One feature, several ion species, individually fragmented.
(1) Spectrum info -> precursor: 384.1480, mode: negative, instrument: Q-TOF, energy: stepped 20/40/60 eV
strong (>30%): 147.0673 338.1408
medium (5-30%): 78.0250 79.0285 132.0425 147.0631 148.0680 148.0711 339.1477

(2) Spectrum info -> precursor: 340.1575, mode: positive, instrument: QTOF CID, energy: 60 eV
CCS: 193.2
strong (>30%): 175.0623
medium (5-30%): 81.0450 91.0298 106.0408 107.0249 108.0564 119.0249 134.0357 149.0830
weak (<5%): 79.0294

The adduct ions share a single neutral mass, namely 339.1498 from 384.1480 as [M+HCOO]-, 339.1502 from 340.1575 as [M+H]+.
Suggest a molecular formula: C18H18FN5O
Label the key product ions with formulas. from the [M+H]+ precursor, 175.0623 C8H7N4O+; 81.0450 C4H5N2+; 79.0294 C4H3N2+
Candidate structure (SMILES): Cc1nc2ccc(NC(=O)NC3CC(c4cccc(F)c4)C3)cn2n1
